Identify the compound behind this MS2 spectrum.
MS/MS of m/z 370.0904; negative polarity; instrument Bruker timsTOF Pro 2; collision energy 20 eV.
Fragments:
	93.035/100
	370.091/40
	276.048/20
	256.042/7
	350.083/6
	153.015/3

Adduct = [M-H]-
Formula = C20H15F2NO4
Smiles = O=C(NC1COc2cc(F)cc(F)c21)c1occc1COc1ccccc1
